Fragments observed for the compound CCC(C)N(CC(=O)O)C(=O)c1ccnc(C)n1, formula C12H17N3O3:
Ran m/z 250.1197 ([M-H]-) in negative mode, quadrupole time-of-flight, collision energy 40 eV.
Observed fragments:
* 93.045 -> 100 = C5H5N2-
* 107.062 -> 2
* 119.062 -> 3
* 122.073 -> 11 = C6H8N3-
* 149.060 -> 2
* 162.102 -> 8 = C9H12N3-
* 176.119 -> 3 = C10H14N3-
